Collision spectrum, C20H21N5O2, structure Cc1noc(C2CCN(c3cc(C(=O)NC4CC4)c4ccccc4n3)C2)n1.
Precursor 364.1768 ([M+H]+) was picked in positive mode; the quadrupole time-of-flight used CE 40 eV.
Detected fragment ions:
  195.092 (9) [C13H11N2+]
  196.099 (7) [C13H12N2+]
  212.119 (3) [C13H14N3+]
  223.087 (100) [C14H11N2O+]
  225.140 (4)
  239.108 (6)
  240.114 (3) [C14H14N3O+]
  251.084 (26)
  252.150 (5) [C16H18N3+]
  253.137 (6) [C16H17N2O+]
  268.145 (3) [C16H18N3O+]
  280.144 (12) [C17H18N3O+]
  306.125 (4)
  307.122 (4) [C17H15N4O2+]
  308.140 (3)
  364.178 (6) [C20H22N5O2+]
CCS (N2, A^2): 194.7
